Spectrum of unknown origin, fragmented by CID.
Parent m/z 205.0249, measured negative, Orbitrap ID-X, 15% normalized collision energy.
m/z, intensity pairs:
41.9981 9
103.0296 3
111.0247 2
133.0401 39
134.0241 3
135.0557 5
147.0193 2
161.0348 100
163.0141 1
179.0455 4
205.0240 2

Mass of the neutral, [M-H]- basis: 205.0249 + 1.0073 = 206.0322 Da
Considering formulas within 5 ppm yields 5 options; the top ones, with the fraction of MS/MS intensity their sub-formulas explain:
C7H8F2N2OS -1.8 ppm, 35%
C9H6N2O4 -2.8 ppm, 94%
C10H7FN2S +3.8 ppm, 2%
Second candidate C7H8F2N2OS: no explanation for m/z 161.0348. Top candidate C9H6N2O4: C8H5N2O2-.
With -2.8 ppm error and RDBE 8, C9H6N2O4 fits the fragments better than the alternatives.
Annotated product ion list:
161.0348 C8H5N2O2-, loss of carbon dioxide (CO2)
134.0241 C7H4NO2-, loss of C2HNO2
133.0401 C7H5N2O-, loss of C2O3
103.0296 C6H3N2-, loss of C3H2O4
41.9981 CNO-, loss of C8H5NO3; cyanate
Fragment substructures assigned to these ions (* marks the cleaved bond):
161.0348 *CN1C(=O)c2ccncc2C1=O
134.0241 *C(=O)c1ccncc1C(*)=O
What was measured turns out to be C(=O)(O)CN1C(=O)c2ccncc2C1=O, i.e. C9H6N2O4.
